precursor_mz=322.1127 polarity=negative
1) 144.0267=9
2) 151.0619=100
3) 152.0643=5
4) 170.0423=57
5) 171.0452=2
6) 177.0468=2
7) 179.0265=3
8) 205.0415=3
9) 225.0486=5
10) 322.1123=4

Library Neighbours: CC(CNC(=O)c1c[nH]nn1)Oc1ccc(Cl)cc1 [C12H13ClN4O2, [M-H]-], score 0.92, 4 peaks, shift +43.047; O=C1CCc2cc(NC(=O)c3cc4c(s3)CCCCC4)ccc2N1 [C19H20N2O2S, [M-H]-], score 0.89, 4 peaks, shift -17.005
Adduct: [M-H]-
Neutral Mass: 323.1194
Candidate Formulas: C14H15F2N5O2 (+1.8 ppm), C13H19F2NO6 (+6.0 ppm), C11H19F2N5O2S (-8.6 ppm); 43 CHNOPSFCl formulas within 10 ppm
Formula: C14H15F2N5O2
Smiles: CC(C)c1nnnn1CC(=O)N1CCOc2c(F)ccc(F)c21
Instrument: Bruker timsTOF Pro 2
Collision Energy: 20 eV
Ccs: 171.3
